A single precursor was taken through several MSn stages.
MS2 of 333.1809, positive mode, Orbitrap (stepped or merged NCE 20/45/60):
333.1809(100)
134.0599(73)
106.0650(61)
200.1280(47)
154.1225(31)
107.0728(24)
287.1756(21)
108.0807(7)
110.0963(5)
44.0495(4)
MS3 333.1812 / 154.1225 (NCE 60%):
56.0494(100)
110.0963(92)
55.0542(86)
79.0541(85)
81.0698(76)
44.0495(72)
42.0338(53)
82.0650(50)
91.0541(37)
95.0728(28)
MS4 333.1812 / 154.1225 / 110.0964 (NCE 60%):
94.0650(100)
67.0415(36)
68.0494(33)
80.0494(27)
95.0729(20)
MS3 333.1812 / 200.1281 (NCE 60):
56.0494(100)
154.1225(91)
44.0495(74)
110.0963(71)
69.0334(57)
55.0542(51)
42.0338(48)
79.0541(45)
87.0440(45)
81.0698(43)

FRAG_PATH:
C18H25N2O4+, minus C9H9NO3 gives C9H16NO+, minus C2H4O gives C7H12N+
C18H25N2O4+, minus C8H7NO gives C10H18NO3+
- Adduct: [M+H]+
- Empirical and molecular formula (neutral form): C18H24N2O4
- Translate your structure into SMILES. Cc1ccncc1CC(=O)N1CCC(C2CCC(C(=O)O)O2)CC1
